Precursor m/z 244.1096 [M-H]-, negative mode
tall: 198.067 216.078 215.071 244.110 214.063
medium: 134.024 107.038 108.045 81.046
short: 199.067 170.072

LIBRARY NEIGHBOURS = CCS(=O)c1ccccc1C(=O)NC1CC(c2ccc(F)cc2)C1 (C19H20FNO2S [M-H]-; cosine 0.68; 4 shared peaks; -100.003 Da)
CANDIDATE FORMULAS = C13H15N3O2 (+1.8 ppm), C10H16FN3O3 (-2.8 ppm), C8H16ClN7 (+5.3 ppm); 10 CHNOPSFCl formulas within 10 ppm
FORMULA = C13H15N3O2
NEUTRAL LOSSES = C2H4 (ethylene) to 216.078; C2H6O (ethanol) to 198.067
SMILES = CCOc1ccccc1NC(=O)c1cc(C)n[nH]1
INSTRUMENT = Bruker timsTOF Pro 2
COLLISION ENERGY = 20 eV
CCS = 158.2
